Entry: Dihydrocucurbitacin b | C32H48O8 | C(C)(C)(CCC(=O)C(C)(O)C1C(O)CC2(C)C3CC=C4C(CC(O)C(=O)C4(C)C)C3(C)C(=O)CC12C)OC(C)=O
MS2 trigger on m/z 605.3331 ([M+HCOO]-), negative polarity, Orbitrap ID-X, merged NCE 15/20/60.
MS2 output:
# Small peaks, up to 5%
44.9977 [CHO2-]	135.0810 [C9H11O-]	301.1802 [C19H25O3-]	541.3175 [C32H45O7-]
# Mid-size peaks, 5 to 30%
165.0914 [C10H13O2-]	341.2116 [C22H29O3-]	481.2957 [C30H41O5-]	499.3065 [C30H43O6-]
# Big peaks, over 30%
59.0133 [C2H3O2-]	559.3275 [C32H47O8-]
